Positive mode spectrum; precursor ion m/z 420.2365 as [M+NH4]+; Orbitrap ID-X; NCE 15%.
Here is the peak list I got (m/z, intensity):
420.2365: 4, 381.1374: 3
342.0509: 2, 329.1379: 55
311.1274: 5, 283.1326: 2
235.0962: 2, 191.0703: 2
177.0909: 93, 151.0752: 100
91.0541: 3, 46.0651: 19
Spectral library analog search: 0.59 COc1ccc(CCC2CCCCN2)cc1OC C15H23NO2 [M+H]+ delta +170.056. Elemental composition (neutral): C23H30O6. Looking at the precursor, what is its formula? C23H34NO6+. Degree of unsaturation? 9. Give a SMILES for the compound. C(CC(O)c1cccc(OCC(=O)OC(C)(C)C)c1)c1ccc(OC)c(OC)c1.
